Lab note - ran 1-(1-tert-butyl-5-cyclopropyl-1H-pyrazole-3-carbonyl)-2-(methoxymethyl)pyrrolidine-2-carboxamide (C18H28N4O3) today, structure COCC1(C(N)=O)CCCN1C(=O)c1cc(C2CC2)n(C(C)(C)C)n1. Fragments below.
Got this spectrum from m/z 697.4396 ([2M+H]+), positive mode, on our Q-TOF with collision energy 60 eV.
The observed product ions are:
peak_mz 114.0917 | RelativeIntensity 13 | ann C6H12NO+
peak_mz 135.0556 | RelativeIntensity 42 | ann C7H7N2O+
peak_mz 191.1180 | RelativeIntensity 100 | ann C11H15N2O+
peak_mz 216.1141 | RelativeIntensity 13 | ann C12H14N3O+
peak_mz 248.1399 | RelativeIntensity 77 | ann C13H18N3O2+
peak_mz 261.1349 | RelativeIntensity 7 | ann C13H17N4O2+
peak_mz 304.2022 | RelativeIntensity 97 | ann C17H26N3O2+
peak_mz 305.1972 | RelativeIntensity 3 | ann C16H25N4O2+
peak_mz 317.1975 | RelativeIntensity 11 | ann C17H25N4O2+
CCS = 271.5
